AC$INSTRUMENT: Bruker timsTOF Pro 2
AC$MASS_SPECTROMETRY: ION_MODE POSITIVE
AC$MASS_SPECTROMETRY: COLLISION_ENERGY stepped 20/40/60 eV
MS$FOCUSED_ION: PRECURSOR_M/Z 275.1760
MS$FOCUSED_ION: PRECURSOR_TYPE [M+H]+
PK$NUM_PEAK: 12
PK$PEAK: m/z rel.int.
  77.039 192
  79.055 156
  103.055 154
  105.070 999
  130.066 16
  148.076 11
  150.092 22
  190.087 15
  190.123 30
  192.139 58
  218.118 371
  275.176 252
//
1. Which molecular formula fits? C16H22N2O2
2. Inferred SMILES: C1CC1NC(=O)N(CCc1ccccc1)C1CCOC1
3. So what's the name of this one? 3-cyclopropyl-1-(oxolan-3-yl)-1-(2-phenylethyl)urea
